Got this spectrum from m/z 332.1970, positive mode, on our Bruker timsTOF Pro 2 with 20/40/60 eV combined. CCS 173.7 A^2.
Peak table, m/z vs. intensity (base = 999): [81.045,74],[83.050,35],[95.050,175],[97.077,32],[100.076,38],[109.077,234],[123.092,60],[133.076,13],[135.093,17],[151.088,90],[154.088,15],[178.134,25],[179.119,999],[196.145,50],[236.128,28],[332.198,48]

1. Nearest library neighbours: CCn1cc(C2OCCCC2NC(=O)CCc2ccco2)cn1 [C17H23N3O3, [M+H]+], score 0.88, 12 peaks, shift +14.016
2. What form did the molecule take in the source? [M+H]+
3. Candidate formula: C18H25N3O3
4. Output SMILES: C1(c2cnn(CC)c2)OCCCC1NC(=O)CCc1ccc(C)o1
